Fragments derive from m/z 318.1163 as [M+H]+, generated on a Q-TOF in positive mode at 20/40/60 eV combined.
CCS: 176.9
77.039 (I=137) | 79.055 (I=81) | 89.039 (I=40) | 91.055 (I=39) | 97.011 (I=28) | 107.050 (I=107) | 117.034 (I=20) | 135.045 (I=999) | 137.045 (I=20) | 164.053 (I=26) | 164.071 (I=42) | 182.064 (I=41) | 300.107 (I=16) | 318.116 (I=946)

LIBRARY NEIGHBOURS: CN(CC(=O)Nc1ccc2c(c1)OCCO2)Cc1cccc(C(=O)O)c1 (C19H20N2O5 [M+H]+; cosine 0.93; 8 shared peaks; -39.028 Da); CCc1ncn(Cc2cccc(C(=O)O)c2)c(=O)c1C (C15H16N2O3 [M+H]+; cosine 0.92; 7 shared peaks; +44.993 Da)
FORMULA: C17H19NO3S
FRAGMENTS: 164.071 C9H10NO2+; 135.045 C8H7O2+; 107.050 C7H7O+; 79.055 C6H7+; 77.039 C6H5+
DIAGNOSTIC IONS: 91.055 = benzyl/tropylium, 77.039 = phenyl
SMILES: O=C(O)c1cccc(CN2CC(CO)C(c3ccsc3)C2)c1
